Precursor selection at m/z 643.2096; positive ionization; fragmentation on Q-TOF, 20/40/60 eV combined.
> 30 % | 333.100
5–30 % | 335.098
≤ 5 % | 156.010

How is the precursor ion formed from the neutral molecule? [2M+Na]+
exact_mass_neutral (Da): 310.1100
What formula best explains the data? C13H18N4O3S
Deduced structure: CCc1nc(C(C)(C)NC(=O)c2scnc2COC)no1
